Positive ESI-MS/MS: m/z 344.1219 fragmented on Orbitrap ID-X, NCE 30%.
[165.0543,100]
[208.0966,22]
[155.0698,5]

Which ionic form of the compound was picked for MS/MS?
[M+H]+
Monoisotopic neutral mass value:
343.1144
Give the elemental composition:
C15H16F3N3O3
Which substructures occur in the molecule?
amide; methoxy; benzene ring; pyrazole; trifluoromethyl
Annotation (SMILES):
COc1cc(OC)cc(C(=O)NCCn2ccc(C(F)(F)F)n2)c1
